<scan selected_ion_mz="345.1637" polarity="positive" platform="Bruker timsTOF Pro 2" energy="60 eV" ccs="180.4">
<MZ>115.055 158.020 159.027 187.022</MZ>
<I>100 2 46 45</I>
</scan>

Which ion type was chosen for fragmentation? [M+H]+. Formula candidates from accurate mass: C19H21F5 (+0.2 ppm), C19H24N2O2S (+1.7 ppm), C13H26F2N2O4S (-5.0 ppm), C16H25F5S (-9.6 ppm); 63 CHNOPSFCl formulas within 10 ppm. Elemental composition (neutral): C19H24N2O2S. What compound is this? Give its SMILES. CN(CCO)C1CCN(C(=O)c2cscc2-c2ccccc2)CC1.
